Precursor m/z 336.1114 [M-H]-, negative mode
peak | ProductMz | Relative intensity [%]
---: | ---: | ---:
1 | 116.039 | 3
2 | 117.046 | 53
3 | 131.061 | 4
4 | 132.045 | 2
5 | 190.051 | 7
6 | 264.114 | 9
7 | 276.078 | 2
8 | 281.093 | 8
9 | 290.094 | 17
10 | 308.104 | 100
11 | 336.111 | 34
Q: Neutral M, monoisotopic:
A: 337.1175
Q: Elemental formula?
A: C17H15N5O3
Q: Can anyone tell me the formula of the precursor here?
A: C17H14N5O3-
Q: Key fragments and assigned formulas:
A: 190.051 C10H8NO3-
Q: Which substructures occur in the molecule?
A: ester, amide, methoxy, benzene ring
Q: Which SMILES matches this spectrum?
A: N(C(=O)c1ccc(-n2cnnn2)cc1)c1cc(C(=O)OC)ccc1C
Q: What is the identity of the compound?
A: methyl 4-methyl-3-[4-(1H-1,2,3,4-tetrazol-1-yl)benzamido]benzoate
Q: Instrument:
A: Bruker timsTOF Pro 2
Q: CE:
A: 20 eV
Q: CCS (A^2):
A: 186.1
